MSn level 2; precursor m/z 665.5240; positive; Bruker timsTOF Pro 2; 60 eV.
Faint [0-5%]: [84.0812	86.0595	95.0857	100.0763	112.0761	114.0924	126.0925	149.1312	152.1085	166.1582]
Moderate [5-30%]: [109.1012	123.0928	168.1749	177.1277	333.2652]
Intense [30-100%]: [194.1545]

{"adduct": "[2M+H]+", "formula": "C19H32N4O", "fragments": "333.2652 C19H33N4O+, 194.1545 C12H20NO+, 168.1749 C11H22N+, 123.0928 C7H11N2+, 109.1012 C8H13+", "smiles": "CC(Cc1cnn(C)c1)NC(=O)N1CCCC2(CCCCC2)CC1"}
